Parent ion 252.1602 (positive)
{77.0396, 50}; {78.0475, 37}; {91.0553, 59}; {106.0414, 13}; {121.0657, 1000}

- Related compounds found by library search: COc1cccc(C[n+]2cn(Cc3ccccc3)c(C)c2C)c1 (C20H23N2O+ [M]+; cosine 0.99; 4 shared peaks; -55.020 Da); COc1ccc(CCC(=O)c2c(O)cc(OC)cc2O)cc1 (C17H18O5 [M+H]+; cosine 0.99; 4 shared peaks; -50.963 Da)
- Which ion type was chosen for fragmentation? [M+H]+
- Molecular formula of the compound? C14H21NO3
- Any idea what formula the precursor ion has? C14H22NO3+
- Motif-indicating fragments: 121.0657 = methoxybenzyl; 91.0553 = benzyl/tropylium; 77.0396 = phenyl
- List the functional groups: alcohol; methoxy; secondary amine; benzene ring
- In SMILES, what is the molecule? COc1ccc(CNCC2(O)CCOCC2)cc1
- MS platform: Bruker timsTOF Pro 2
- Energy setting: 40 eV
- CCS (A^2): 163.0
